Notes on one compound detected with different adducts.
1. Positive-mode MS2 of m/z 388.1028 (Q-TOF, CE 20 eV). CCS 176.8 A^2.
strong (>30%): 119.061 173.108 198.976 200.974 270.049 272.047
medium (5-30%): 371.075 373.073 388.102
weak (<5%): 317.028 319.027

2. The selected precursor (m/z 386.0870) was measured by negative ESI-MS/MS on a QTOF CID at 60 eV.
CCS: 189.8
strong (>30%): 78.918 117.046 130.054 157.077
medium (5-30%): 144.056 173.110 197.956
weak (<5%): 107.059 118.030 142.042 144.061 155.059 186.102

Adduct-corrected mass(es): 387.0955 from 388.1028 as [M+H]+; 387.0943 from 386.0870 as [M-H]-.
formula	C19H22BrN3O
fragments	from the [M+H]+ precursor, 371.075 C19H20BrN2O+, 270.049 C12H17BrNO+, 198.976 C8H8BrO+, 173.108 C11H13N2+, 119.061 C7H7N2+
smiles	COc1ccc(CNC(c2nc3ccccc3[nH]2)C(C)C)cc1Br
